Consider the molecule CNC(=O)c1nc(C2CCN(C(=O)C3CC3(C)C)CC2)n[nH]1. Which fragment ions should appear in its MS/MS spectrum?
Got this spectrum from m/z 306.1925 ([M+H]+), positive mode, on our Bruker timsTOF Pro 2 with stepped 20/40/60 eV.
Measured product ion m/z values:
306.1937 18 C15H24N5O2+
236.1150 7 C10H14N5O2+
210.1355 100 C9H16N5O+
179.0940 22 C8H11N4O+
123.0921 8
97.0652 16 C6H9O+
94.0661 3 C6H8N+
